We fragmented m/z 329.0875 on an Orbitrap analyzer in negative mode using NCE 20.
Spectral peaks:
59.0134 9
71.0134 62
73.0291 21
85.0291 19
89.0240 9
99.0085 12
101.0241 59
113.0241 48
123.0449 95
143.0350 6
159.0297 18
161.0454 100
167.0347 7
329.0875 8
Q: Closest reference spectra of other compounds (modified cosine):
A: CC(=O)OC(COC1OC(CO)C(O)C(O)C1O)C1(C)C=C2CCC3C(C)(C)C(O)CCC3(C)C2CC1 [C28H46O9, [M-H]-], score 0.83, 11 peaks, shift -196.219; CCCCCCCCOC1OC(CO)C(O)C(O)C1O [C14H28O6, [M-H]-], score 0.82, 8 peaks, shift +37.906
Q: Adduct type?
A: [M-H]-
Q: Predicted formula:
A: C14H18O9
Q: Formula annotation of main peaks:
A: 161.0454 C6H9O5-, 123.0449 C7H7O2-, 71.0134 C3H3O2-
Q: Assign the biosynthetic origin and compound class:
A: Shikimates and Phenylpropanoids > Phenolic acids (C6-C1) > Simple phenolic acids
Q: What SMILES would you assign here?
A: O=C(O)Cc1cc(O)ccc1OC1OC(CO)C(O)C(O)C1O
Q: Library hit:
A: Phaseoloidin
